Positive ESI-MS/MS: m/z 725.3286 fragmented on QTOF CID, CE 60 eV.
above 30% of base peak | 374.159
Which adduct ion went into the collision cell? [2M+Na]+
What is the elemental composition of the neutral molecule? C19H21N5O2
Which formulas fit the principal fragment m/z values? 374.159 C19H21N5NaO2+
Index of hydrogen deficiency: 12
